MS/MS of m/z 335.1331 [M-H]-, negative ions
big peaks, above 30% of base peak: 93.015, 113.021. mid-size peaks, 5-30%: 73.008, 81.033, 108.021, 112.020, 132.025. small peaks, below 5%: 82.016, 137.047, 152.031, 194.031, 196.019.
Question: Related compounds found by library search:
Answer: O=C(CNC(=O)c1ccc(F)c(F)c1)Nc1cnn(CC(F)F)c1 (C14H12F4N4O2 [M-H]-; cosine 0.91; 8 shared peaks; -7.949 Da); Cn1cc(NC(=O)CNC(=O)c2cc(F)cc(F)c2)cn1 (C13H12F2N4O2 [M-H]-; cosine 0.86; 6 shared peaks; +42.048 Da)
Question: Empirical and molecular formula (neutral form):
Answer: C16H18F2N4O2
Question: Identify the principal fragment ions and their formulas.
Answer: 132.025 C8H3FN-, 113.021 C6H3F2-, 108.021 C4H2N3O-, 93.015 C6H2F-, 73.008 C6H-
Question: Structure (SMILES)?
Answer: CC(C)(C)n1cc(NC(=O)CNC(=O)c2cc(F)cc(F)c2)cn1
Question: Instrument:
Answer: Bruker timsTOF Pro 2
Question: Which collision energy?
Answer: 60 eV
Question: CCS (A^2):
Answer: 186.3
